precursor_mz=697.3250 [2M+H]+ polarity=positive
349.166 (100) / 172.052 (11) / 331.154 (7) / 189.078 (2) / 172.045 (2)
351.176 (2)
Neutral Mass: 348.1586
Formula: C20H20N4O2
Fragments: 349.166 C20H21N4O2+, 331.154 C20H19N4O+, 172.052 C9H6N3O+
Smiles: n1cnn(-c2cccc(C(=O)N3CCC(CO)(c4ccccc4)C3)c2)c1
Instrument: Bruker timsTOF Pro 2
Collision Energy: 40 eV
Ccs: 264.8
